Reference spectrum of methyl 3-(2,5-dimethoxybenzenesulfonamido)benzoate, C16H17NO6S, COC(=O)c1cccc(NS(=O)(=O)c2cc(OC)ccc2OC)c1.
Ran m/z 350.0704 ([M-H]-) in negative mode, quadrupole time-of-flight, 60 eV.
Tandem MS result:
m=91.0431 i=32 (C6H5N-), m=92.0278 i=6 (C6H4O-), m=95.0141 i=100, m=115.0420 i=9, m=123.0076 i=10, m=135.0331 i=34 (C7H5NO2-), m=141.0583 i=38, m=142.0423 i=14, m=148.0384 i=7 (C8H6NO2-), m=150.0564 i=46 (C8H8NO2-), m=168.0447 i=11, m=169.0539 i=32, m=170.0368 i=19, m=174.0566 i=37, m=196.0394 i=29, m=197.0481 i=17, m=200.0730 i=8, m=228.0656 i=40, m=255.0528 i=8, m=256.0618 i=37
CCS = 178.9
